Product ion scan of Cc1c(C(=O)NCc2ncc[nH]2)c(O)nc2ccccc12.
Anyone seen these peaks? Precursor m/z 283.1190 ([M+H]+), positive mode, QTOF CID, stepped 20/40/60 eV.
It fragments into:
{283.1193, 35} = C15H15N4O2+ | {203.0825, 11} = C11H11N2O2+ | {186.0558, 100} = C11H8NO2+ | {130.0656, 51} = C9H8N+ | {103.0546, 14} | {81.0449, 13} = C4H5N2+
